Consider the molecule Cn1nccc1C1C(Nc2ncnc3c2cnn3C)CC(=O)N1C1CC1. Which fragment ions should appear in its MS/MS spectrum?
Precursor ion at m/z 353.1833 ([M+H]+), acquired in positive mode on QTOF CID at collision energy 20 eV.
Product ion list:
150.0781 47 C6H8N5+
176.1189 23 C10H14N3+
204.1138 100 C11H14N3O+
296.1271 2 C14H14N7O+
353.1843 10 C17H21N8O+
CCS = 183.4
